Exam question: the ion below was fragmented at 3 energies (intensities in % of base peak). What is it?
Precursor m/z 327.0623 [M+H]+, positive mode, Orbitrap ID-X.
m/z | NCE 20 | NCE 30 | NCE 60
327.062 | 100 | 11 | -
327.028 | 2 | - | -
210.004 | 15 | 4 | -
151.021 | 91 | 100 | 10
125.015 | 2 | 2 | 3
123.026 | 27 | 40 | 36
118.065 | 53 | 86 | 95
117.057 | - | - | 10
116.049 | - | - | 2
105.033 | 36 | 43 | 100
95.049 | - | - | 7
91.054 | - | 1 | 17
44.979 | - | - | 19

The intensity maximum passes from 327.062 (C17H15N2OS2+) at low energy to 105.033 (C7H5O+) at high energy.
{"fragments": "151.021 C8H7OS+; 123.026 C7H7S+; 105.033 C7H5O+; 91.054 C7H7+; 44.979 CHS+", "formula": "C17H14N2OS2", "smiles": "Cc1ccccc1-c1nsc(SCC(=O)c2ccccc2)n1"}
